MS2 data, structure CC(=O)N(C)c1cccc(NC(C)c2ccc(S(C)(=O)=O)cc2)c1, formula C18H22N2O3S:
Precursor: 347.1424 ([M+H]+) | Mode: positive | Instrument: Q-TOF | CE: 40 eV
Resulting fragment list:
mass, INTENSITY
106.066, 10.1
108.069, 16.2
110.061, 10.7
121.066, 52.9
122.084, 26.1
123.093, 100.0
183.048, 14.6
305.132, 46.5
CCS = 172.1
